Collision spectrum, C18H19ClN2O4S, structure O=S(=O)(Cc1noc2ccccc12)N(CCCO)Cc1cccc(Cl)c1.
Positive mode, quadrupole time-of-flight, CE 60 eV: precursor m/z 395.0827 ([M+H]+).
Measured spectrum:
89.039  16 = C7H5+, 99.000  7, 125.016  100 = C7H6Cl+
CCS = 178.7
